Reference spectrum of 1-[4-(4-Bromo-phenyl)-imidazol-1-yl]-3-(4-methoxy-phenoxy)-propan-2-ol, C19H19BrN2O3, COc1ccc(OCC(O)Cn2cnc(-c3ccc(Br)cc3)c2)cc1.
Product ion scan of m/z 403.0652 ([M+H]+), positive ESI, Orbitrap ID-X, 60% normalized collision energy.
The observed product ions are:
strong (>30%): 234.9860 [C10H8BrN2+] 235.9939 [C10H9BrN2+] 263.0172 [C12H12BrN2+]
medium (5-30%): 95.0487 [C6H7O+] 105.0694 [C8H9+] 117.0569 123.0436 [C7H7O2+] 144.0678 [C9H8N2+] 157.0755 [C10H9N2+] 221.9783 [C9H7BrN2+] 222.9862 [C9H8BrN2+]
weak (<5%): 79.0538 [C6H7+] 103.0538 [C8H7+] 109.0644 [C7H9O+] 125.0593 [C7H9O2+] 130.0647 135.0801 [C9H11O+] 137.0592 [C8H9O2+] 184.0991 [C12H12N2+] 279.0123 [C12H12BrN2O+]
